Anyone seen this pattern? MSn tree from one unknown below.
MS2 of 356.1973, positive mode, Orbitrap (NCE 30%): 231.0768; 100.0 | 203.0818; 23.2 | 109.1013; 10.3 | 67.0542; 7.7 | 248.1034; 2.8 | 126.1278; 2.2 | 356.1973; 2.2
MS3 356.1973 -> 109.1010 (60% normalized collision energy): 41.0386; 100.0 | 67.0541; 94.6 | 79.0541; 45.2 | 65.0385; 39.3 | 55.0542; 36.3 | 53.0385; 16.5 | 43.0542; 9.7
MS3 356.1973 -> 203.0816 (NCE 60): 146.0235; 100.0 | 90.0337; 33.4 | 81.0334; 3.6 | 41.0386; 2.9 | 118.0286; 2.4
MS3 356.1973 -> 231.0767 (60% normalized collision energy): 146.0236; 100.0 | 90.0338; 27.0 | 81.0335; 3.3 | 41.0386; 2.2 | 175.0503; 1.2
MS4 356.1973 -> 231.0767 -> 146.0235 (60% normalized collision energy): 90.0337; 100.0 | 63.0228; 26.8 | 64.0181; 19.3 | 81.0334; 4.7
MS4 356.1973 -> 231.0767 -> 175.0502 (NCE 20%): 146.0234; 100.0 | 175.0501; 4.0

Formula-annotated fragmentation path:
C20H26N3O3+ -(C12H13N3O3)-> C8H13+
C20H26N3O3+ -(C9H15NO)-> C11H11N2O2+
C20H26N3O3+ -(C8H15N)-> C12H11N2O3+ -(C4H7NO)-> C8H4NO2+
C20H26N3O3+ -(C8H15N)-> C12H11N2O3+ -(C3H4O)-> C9H7N2O2+
1. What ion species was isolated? [M+H]+
2. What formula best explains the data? C20H25N3O3
3. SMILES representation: O=C(CCCn1c(=O)[nH]c2ccccc2c1=O)NCCC1=CCCCC1
